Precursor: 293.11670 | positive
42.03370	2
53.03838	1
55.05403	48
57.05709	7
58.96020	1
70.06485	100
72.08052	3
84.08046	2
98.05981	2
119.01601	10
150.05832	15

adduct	[M+H]+
formula	C11H20N2O5S
fragments	150.05832 C5H12NO2S+; 70.06485 C4H8N+; 55.05403 C4H7+
groups	carboxylic acid, sulfone, urea
smiles	CC(C)C(NC(=O)N(C)C1CCS(=O)(=O)C1)C(=O)O
instrument	Orbitrap ID-X
collision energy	NCE 60
